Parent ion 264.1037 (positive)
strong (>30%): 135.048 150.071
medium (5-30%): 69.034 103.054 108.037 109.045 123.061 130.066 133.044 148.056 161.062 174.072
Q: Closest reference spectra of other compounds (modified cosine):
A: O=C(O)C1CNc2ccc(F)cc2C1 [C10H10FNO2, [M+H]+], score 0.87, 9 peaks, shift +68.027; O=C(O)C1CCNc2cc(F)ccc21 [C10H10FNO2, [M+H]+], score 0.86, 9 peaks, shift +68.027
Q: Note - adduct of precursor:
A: [M+H]+
Q: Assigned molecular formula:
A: C14H14FNO3
Q: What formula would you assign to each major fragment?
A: 150.071 C9H9FN+; 135.048 C8H6FN+; 103.054 C8H7+
Q: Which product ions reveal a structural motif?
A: 109.045 = fluorobenzyl
Q: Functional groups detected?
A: carboxylic acid, amide, benzene ring, aryl fluoride
Q: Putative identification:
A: 1-cyclopropanecarbonyl-6-fluoro-1,2,3,4-tetrahydroquinoline-3-carboxylic acid
Q: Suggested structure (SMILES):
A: O=C(O)C1Cc2cc(F)ccc2N(C(=O)C2CC2)C1
Q: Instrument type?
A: Bruker timsTOF Pro 2
Q: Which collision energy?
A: 60 eV
Q: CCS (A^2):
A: 153.7
